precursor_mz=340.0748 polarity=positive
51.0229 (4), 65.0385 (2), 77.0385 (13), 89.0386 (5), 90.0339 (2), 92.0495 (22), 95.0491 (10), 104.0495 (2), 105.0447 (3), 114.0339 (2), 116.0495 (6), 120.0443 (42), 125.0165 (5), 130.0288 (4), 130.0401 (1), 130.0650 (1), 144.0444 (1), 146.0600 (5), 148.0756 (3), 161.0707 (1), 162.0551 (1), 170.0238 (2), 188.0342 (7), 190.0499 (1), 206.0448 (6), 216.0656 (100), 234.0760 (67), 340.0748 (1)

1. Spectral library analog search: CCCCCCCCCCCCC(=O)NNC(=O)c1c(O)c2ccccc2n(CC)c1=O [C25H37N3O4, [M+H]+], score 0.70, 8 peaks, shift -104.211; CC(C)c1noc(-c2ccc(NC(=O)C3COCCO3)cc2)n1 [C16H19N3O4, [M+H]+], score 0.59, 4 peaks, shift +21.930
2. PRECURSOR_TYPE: [M+H]+
3. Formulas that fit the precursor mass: C9H14F5N3O3S (-0.2 ppm), C17H13N3O3S (-0.7 ppm), C14H17ClF3NOS (+1.1 ppm), C9H21Cl2FN3O3P (-1.9 ppm), C12H16F3N3OS2 (-3.4 ppm); 45 CHNOPSFCl formulas within 5 ppm
4. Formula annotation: C17H13N3O3S
5. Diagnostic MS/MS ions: 77.0385 = phenyl
6. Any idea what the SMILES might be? CCn1c(=O)c(-c2nc(-c3cccs3)no2)c(O)c2ccccc21
7. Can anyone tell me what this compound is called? 1-ETHYL-4-HYDROXY-3-[3-(THIOPHEN-2-YL)-1,2,4-OXADIAZOL-5-YL]-1,2-DIHYDROQUINOLIN-2-ONE
8. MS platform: Orbitrap ID-X, MSn scans merged into one pseudo-MS2
9. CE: stepped or merged NCE 20/30/40/60
